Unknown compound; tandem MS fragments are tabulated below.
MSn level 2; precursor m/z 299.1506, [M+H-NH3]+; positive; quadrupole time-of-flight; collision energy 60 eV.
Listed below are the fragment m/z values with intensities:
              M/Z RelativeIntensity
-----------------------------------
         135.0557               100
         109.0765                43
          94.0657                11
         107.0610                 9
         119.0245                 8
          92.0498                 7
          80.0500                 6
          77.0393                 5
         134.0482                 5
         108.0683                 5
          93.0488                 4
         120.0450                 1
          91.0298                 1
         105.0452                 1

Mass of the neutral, [M+H-NH3]+ basis: 299.1506 + 16.0193 = 315.1699 Da
Taking C16H21N5O2 from the 24 candidates at 10 ppm (+1.1 ppm error, RDBE 9).
The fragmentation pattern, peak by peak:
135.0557 C7H7N2O+, loss of C9H12N2O
119.0245 C6H3N2O+, loss of C10H16N2O
109.0765 C6H9N2+, loss of C10H10N2O2
107.0610 C6H7N2+, loss of C10H12N2O2
94.0657 C6H8N+, loss of C10H11N3O2
92.0498 C6H6N+, loss of C10H13N3O2
80.0500 C5H6N+, loss of C11H13N3O2
Matched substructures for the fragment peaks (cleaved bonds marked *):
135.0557 *N(*)Cc1ccc(OC)nc1
109.0765 *CC(*)c1cnn(C)c1
107.0610 *CC(*)c1cnn(C)c1
94.0657 *Cc1ccc(*)nc1
We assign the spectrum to (3R,4S)-1-[(6-methoxypyridin-3-yl)methyl]-4-(1-methyl-1H-pyrazol-4-yl)pyrrolidine-3-carboxamide, formula C16H21N5O2, SMILES COc1ccc(CN2CC(C(N)=O)C(c3cnn(C)c3)C2)cn1.
Remember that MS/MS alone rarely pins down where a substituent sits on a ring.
